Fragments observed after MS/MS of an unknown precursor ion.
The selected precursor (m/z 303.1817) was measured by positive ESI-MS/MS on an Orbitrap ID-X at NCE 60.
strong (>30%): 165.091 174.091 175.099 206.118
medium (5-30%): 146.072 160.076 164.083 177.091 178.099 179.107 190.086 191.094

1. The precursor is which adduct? [M+H]+
2. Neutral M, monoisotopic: 302.1743
3. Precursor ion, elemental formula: C16H23N4O2+
4. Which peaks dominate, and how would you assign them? 206.118 C12H16NO2+, 174.091 C11H12NO+, 165.091 C10H13O2+
5. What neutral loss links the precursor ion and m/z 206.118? C4H7N3
6. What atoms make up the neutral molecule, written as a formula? C16H22N4O2
7. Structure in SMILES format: COc1cc2c(cc1OC)CN(Cc1nnc(C)n1C)CC2
8. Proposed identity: 2-[(4,5-dimethyl-4H-1,2,4-triazol-3-yl)methyl]-6,7-dimethoxy-1,2,3,4-tetrahydroisoquinoline
